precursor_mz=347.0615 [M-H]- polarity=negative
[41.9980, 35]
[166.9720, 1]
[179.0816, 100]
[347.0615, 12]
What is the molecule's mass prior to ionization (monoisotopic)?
348.0699
Possible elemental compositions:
C11H17F4N2O2PS (+0.9 ppm), C8H16ClF2N6O3P (+2.8 ppm), C17H17ClN2O2S (-3.3 ppm); 55 CHNOPSFCl formulas within 5 ppm
Q: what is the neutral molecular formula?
C17H17ClN2O2S
Peak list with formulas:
41.9980 CNO-
Which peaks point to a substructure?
41.9980 = cyanate
Write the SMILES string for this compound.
CC1(C)CC(=O)CC(=NNC(=O)c2sc3ccccc3c2Cl)C1
Which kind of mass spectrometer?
Orbitrap ID-X
CE:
30% (normalized)
